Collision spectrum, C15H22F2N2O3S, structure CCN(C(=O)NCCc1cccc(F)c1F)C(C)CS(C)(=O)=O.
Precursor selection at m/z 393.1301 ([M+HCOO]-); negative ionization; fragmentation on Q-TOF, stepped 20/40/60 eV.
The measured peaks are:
x = [87.056, 103.993, 119.017, 127.037, 134.040, 136.057, 207.095, 227.100]
rel_int = [1000, 25, 143, 337, 21, 587, 66, 911]
ion = ["C3H7N2O-", "", "C4H7O2S-", "C7H5F2-", "C8H5FN-", "C8H7FN-", "", "C11H13F2N2O-"]
